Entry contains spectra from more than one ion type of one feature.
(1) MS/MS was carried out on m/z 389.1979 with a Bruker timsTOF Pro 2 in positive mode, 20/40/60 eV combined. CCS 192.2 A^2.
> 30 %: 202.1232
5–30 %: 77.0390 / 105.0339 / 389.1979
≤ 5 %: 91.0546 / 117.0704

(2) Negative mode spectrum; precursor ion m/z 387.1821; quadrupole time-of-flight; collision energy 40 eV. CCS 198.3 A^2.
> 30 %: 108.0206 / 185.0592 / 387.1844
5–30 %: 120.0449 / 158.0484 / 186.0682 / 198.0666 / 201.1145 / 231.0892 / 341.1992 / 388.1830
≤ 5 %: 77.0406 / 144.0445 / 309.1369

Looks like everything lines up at 388.1906 from 389.1979 as [M+H]+, 388.1894 from 387.1821 as [M-H]- neutral.
MolecularFormula: C23H24N4O2
Assign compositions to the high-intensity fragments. from the [M+H]+ precursor, 202.1232 C13H16NO+, 105.0339 C7H5O+, 77.0390 C6H5+
Annotation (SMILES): C1CCN(C(=O)c2ccccc2)C(Cn2cc(NC(=O)c3ccccc3)cn2)C1
